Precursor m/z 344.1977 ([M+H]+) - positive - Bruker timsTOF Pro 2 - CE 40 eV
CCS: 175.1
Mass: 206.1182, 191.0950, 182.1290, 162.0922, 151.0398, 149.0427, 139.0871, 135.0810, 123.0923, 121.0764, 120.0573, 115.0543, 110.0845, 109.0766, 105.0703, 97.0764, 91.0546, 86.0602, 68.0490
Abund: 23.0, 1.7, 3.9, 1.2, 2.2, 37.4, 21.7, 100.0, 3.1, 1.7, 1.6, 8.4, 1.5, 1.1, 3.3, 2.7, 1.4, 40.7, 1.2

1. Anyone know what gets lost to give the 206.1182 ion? C7H10N2O
2. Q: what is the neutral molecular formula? C19H25N3O3
3. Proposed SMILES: COc1cc(CC(=O)N2CCOCC2c2c(C)n[nH]c2C)ccc1C
